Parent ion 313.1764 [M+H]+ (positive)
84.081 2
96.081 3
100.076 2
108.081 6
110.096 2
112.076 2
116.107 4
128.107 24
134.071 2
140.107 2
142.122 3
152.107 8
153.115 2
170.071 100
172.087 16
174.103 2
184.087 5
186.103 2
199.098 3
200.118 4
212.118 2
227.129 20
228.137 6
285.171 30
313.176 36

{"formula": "C16H20N6O", "fragments": "128.107 C7H14NO+, 116.107 C6H14NO+, 108.081 C7H10N+", "groups": "tertiary amine, benzene ring, morpholine, imidazole", "smiles": "CC1CN(Cc2cn(-c3ccc4nc[nH]c4c3)nn2)CC(C)O1", "instrument": "Orbitrap ID-X", "collision_energy": "NCE 20%"}
